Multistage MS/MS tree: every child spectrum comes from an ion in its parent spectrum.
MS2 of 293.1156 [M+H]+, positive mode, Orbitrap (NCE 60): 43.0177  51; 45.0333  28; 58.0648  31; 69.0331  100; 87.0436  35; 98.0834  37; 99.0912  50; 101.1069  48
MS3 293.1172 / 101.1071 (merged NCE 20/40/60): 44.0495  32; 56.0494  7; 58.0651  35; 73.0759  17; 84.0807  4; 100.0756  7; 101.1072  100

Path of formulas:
C11H21N2O5S+, minus C6H8O5S gives C5H13N2+
{"formula": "C11H20N2O5S", "smiles": "CC(=O)N1CCCN(S(=O)(=O)CCCC(=O)O)CC1"}
